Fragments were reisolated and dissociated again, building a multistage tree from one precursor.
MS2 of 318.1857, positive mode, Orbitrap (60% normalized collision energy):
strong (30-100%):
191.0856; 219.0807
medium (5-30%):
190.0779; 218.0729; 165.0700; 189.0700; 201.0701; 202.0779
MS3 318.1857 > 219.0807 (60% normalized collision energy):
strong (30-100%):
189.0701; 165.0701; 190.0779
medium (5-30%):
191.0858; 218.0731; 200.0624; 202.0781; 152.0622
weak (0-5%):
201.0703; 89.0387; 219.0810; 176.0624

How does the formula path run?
C22H24NO+ -(C6H13N)-> C16H11O+
Question: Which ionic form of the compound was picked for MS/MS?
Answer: [M+H]+
Question: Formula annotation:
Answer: C22H23NO
Question: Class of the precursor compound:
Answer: Benzenoids > Indanes > Indanones
Question: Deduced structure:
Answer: O=C1C(=Cc2ccccc2)C(NC2CCCCC2)c2ccccc21
Question: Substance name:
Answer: (E/Z)-BCI
